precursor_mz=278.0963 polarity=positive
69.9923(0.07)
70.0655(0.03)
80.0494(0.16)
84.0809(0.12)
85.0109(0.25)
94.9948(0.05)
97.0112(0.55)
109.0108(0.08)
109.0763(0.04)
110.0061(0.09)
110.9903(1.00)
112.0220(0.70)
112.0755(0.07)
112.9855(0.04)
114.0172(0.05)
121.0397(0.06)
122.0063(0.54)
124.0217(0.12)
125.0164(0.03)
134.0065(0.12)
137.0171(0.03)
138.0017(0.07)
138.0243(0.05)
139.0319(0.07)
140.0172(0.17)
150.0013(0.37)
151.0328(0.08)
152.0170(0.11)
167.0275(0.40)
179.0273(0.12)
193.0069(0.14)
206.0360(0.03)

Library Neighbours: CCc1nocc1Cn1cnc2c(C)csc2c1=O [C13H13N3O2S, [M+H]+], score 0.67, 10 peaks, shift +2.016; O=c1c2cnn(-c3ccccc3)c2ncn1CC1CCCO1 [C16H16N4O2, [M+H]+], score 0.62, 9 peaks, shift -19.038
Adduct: [M+H]+
Candidate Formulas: C13H15N3O2S (+1.9 ppm), C10H13F6NO (-4.0 ppm), C10H19ClF3NS (+4.1 ppm); 31 CHNOPSFCl formulas within 10 ppm
Formula: C13H15N3O2S
Smiles: CN(CC1CC1)C(=O)Nc1cc(-c2cccs2)on1
Instrument: Bruker timsTOF Pro 2
Collision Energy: 40 eV
Ccs: 163.4
